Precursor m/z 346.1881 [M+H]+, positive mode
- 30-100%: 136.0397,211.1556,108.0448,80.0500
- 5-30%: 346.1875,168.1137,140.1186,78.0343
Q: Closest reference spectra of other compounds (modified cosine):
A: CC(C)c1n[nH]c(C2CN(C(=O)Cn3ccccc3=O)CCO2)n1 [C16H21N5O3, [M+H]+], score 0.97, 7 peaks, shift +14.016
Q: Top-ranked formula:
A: C17H23N5O3
Q: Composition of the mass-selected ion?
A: C17H24N5O3+
Q: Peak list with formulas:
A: 211.1556 C10H19N4O+, 168.1137 C8H14N3O+, 140.1186 C7H14N3+, 136.0397 C7H6NO2+, 108.0448 C6H6NO+, 80.0500 C5H6N+, 78.0343 C5H4N+
Q: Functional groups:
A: amide, pyridine, morpholine
Q: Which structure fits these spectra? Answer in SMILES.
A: CC(C)(C)c1n[nH]c(C2CN(C(=O)Cn3ccccc3=O)CCO2)n1
Q: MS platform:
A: Bruker timsTOF Pro 2
Q: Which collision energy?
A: 20/40/60 eV combined
Q: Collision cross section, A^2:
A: 176.1
